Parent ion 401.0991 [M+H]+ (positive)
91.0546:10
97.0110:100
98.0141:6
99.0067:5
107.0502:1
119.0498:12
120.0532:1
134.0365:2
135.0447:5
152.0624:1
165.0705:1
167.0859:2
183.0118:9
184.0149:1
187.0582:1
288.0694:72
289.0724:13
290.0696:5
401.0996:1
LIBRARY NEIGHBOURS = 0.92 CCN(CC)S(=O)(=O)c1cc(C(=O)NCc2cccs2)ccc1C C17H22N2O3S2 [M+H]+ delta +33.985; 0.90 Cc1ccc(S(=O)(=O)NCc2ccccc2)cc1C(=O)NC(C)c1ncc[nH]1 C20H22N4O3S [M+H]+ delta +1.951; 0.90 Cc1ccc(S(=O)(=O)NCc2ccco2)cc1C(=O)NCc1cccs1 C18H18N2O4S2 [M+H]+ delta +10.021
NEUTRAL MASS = 400.0915
CANDIDATE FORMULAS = C20H20N2O3S2 (+0.7 ppm), C12H19ClF6N4S (-1.2 ppm), C16H20N2O8S (-5.5 ppm), C15H24Cl2FN2O3P (+8.1 ppm); 214 CHNOPSFCl formulas within 10 ppm
FORMULA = C20H20N2O3S2
FRAGMENTS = 288.0694 C15H14NO3S+; 183.0118 C8H7O3S+; 119.0498 C8H7O+; 97.0110 C5H5S+; 91.0546 C7H7+
DIAGNOSTIC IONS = 91.0546 = benzyl/tropylium
SMILES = Cc1ccc(S(=O)(=O)NCc2ccccc2)cc1C(=O)NCc1cccs1
INSTRUMENT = Bruker timsTOF Pro 2
COLLISION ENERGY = 20/40/60 eV combined
CCS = 189.1
